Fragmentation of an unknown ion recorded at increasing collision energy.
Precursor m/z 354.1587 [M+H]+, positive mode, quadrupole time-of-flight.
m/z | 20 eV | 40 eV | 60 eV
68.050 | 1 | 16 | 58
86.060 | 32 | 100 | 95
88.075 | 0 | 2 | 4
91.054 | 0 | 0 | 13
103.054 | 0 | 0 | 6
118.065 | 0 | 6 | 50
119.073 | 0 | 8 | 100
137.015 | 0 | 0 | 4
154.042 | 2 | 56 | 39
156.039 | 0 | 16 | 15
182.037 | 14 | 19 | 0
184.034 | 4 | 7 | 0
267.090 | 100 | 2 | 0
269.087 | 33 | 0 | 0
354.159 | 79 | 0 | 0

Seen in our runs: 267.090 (C13H16ClN2O2+) tops the low-energy scan, 119.073 (C8H9N+) tops the high-energy scan.
What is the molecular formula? C17H24ClN3O3
Annotation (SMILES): c1cc(Cl)cc(C(CNC(=O)C2CC(O)CN2)N2CCOCC2)c1
